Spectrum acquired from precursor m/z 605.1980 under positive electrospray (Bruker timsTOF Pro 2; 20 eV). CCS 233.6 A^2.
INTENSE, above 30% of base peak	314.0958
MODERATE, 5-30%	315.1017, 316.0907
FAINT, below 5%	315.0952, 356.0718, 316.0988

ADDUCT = [2M+Na]+
FORMULA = C11H18FN3O3S
